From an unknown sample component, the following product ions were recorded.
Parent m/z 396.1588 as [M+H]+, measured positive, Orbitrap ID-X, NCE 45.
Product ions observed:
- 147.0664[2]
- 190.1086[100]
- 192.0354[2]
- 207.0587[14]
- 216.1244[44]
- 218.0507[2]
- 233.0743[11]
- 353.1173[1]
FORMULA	C19H21N7OS
GROUPS	methoxy; benzene ring; piperazine; pyrazole; thiazole; pyrimidine
SMILES	c1(C)nc(N2CCN(c3nc4c(OC)cccc4s3)CC2)c2cnn(C)c2n1
